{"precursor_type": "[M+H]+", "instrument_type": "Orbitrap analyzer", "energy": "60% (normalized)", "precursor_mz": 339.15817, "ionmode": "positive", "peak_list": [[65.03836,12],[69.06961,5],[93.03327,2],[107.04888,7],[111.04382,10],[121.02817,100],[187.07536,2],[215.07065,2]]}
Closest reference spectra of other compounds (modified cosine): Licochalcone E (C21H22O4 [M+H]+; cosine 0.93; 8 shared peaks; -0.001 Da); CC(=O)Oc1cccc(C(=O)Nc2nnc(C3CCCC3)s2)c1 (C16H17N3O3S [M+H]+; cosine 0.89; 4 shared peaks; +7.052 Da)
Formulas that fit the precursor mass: C16H22F4O3 (+1.1 ppm), C14H24F6S (+1.8 ppm), C21H22O4 (-2.7 ppm); 28 CHNOPSFCl formulas within 5 ppm
Deduce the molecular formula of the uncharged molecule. C21H22O4
Rings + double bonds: 11
Chemical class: Phenylpropanoids and polyketides > Linear 1,3-diarylpropanoids > Chalcones and dihydrochalcones
Which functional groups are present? ketone, phenol, methoxy, benzene ring
Deduced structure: CC(C)(C=C)c1cc(C=CC(=O)c2ccc(OC)cc2)c(O)cc1O
